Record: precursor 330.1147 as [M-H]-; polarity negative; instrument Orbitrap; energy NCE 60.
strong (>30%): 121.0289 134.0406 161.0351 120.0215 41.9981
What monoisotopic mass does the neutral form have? 331.1220
Possible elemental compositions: C18H18FNO4 (0.0 ppm), C12H26ClNO5S (-0.1 ppm), C8H16F3N7O4 (+1.2 ppm), C12H19FN5O3P (+3.1 ppm); 30 CHNOPSFCl formulas within 5 ppm
MolecularFormula: C18H18FNO4
Informative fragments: 41.9981 = cyanate
Identify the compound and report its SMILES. COC(=O)c1ccc(C(=O)NCC(OC)c2cccc(F)c2)cc1
